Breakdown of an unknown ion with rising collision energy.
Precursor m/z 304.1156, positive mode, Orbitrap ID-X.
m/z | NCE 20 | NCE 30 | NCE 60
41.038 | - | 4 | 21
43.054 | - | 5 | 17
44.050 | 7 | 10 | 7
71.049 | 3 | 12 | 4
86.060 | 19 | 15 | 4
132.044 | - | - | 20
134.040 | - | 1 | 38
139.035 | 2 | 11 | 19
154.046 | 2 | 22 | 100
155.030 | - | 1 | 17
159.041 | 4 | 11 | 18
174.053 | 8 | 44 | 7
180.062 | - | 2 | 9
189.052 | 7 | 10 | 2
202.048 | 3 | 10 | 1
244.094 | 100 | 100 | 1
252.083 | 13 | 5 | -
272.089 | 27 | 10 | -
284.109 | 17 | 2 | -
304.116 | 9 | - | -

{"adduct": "[M+H]+", "fragments": "284.109 C14H16F2NO3+, 272.089 C13H13F3NO2+, 252.083 C13H12F2NO2+, 244.094 C12H13F3NO+, 202.048 C9H7F3NO+, 189.052 C9H8F3O+, 174.053 C8H7F3N+, 159.041 C8H6F3+", "formula": "C14H16F3NO3", "smiles": "COC(C(=O)NC1CC(O)C1)c1ccccc1C(F)(F)F"}
